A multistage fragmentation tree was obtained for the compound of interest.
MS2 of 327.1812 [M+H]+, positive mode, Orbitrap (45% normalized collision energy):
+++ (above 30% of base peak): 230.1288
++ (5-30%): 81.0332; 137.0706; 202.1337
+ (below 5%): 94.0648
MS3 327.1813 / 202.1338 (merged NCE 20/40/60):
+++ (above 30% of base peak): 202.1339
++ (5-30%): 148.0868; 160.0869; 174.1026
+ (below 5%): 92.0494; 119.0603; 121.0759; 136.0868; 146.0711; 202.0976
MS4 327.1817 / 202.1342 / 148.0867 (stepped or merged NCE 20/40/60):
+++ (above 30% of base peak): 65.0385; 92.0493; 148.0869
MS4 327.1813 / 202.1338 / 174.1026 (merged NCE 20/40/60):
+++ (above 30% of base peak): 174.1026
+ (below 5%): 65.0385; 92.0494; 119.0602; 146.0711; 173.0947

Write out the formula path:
C18H23N4O2+, minus C6H7NO2 gives C12H16N3+, minus C4H6 gives C8H10N3+
C18H23N4O2+, minus C6H7NO2 gives C12H16N3+, minus C2H4 gives C10H12N3+
What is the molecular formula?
C18H22N4O2
Suggested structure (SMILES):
O=C(NCc1ccco1)C1CCCN(c2cc3c(nn2)CCC3)C1
